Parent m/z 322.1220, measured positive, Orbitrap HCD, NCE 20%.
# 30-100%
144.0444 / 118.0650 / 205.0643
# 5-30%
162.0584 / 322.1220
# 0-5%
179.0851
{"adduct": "[M+H]+", "formula": "C15H19N3O3S", "groups": "amide; sulfonamide; benzene ring; indole; piperidine", "smiles": "CS(=O)(=O)N1CCCC(NC(=O)c2cc3ccccc3[nH]2)C1"}
